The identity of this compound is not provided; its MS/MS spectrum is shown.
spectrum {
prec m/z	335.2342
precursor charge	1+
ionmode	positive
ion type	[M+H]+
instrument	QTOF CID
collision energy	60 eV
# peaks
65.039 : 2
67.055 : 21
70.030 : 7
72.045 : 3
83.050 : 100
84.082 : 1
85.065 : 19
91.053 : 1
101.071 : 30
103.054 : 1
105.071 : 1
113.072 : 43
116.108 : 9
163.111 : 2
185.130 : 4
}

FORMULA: C19H30N2O3
GROUPS: urea, benzene ring
SMILES: CN(C(=O)NCCOc1cccc(C(C)(C)C)c1)C1CCOCC1
